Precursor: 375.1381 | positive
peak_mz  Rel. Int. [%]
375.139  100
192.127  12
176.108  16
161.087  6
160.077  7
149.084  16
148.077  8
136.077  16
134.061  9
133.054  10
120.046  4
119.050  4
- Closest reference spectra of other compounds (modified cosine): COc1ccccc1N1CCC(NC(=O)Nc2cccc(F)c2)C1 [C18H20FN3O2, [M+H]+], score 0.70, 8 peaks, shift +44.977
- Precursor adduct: [M+H]+
- Which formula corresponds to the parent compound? C19H22N2O4S
- Substructure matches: methoxy; aniline nitrogen; sulfonamide; benzene ring; pyrrolidine
- Structure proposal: COc1ccccc1N1CCC(NS(=O)(=O)c2ccc3c(c2)CCO3)C1
- Instrument: Bruker timsTOF Pro 2
- Energy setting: stepped 20/40/60 eV
- CCS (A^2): 187.1
